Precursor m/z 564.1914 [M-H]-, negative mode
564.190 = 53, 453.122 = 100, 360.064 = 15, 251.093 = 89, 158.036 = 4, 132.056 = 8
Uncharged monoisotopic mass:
565.1993
Neutral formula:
C31H28ClN7O2
Connectivity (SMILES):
CN(C)CC=CC(=O)Nc1ccc(C(=O)Nc2cccc(Nc3ncc(Cl)c(-c4c[nH]c5ccccc45)n3)c2)cc1
Title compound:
THZ1
Instrument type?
Orbitrap ID-X
Collision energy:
merged NCE 20/30/60
